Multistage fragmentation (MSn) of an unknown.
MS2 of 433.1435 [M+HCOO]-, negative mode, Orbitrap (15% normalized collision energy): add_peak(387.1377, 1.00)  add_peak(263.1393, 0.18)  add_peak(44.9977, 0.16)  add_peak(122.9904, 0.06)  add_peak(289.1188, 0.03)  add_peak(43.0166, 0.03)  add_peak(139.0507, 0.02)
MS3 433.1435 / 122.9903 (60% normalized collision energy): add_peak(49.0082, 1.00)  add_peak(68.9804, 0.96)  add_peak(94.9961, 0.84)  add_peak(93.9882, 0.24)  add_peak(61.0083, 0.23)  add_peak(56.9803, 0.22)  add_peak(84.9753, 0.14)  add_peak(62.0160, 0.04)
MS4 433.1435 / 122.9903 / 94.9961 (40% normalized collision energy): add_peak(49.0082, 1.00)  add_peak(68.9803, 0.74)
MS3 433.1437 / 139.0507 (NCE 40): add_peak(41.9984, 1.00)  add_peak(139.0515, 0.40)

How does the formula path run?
C21H25N2O6S-, minus C15H22N2O5 gives C6H3OS-, minus CO gives C5H3S-
C21H25N2O6S-, minus C15H18O4S gives C6H7N2O2-
FORMULA: C20H24N2O4S
SMILES: COc1ccc(C(O)CNC(=O)C2CCCN2C(=O)Cc2cccs2)cc1
